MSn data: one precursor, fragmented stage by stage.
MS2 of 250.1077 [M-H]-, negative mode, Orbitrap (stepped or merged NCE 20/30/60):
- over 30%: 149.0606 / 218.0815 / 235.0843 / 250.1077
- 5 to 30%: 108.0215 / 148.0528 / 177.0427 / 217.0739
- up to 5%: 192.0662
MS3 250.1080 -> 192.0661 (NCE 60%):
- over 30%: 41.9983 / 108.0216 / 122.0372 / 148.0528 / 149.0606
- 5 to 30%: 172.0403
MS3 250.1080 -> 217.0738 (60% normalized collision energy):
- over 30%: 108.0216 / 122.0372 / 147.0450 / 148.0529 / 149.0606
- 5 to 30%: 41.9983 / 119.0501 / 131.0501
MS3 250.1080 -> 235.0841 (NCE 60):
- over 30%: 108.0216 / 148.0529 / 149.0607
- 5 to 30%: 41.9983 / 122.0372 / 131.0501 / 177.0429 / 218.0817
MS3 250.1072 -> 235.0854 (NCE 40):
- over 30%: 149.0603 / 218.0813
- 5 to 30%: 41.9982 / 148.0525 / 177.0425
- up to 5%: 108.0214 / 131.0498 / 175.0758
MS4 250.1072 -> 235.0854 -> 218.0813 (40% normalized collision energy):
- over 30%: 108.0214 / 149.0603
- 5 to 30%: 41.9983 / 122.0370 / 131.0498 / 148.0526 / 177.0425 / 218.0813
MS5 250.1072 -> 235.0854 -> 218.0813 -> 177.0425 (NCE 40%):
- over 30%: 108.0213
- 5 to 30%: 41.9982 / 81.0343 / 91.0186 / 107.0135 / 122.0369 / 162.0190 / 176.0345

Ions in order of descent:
C13H16NO4- -(C3H6O)-> C10H10NO3-
C13H16NO4- -(CH5O)-> C12H11NO3-
C13H16NO4- -(CH3)-> C12H13NO4- -(HO)-> C12H12NO3- -(C3H5)-> C9H7NO3-
Formula	C13H17NO4
Class	Benzene and substituted derivatives / Benzoic acids and derivatives
Name	Alibendol
Smiles	N(CCO)C(=O)c1cc(CC=C)cc(OC)c1O
